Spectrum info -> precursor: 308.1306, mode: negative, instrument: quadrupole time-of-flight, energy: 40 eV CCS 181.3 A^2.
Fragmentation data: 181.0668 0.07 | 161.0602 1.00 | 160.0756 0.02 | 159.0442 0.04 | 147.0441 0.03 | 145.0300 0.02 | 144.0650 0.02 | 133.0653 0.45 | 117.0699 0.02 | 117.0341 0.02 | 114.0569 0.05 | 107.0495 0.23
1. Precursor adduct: [M-H]-
2. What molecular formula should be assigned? C16H20FNO4
3. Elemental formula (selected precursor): C16H19FNO4-
4. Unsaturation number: 7
5. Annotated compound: 2-{4-[3-(2-fluorophenyl)-2-methylpropanoyl]morpholin-2-yl}acetic acid
6. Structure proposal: CC(Cc1ccccc1F)C(=O)N1CCOC(CC(=O)O)C1
